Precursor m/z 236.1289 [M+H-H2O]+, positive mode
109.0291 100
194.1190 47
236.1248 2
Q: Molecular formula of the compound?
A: C13H19NO4
Q: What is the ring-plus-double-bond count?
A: 5
Q: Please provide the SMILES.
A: Cc1ccoc1C(=O)N(CCC(=O)O)CC(C)C
Q: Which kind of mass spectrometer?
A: Bruker timsTOF Pro 2
Q: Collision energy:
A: 20 eV
Q: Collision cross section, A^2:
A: 147.7
